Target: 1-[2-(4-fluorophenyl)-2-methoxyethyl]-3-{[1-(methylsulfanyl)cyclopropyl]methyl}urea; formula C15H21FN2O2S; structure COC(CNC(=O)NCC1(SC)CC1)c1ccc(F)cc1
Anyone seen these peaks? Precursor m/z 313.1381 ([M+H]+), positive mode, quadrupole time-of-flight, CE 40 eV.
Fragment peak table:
productMz:91.054, rel_int:40
productMz:101.042, rel_int:100
productMz:118.066, rel_int:67
productMz:121.044, rel_int:77
productMz:138.072, rel_int:66
productMz:161.082, rel_int:2
productMz:193.173, rel_int:2
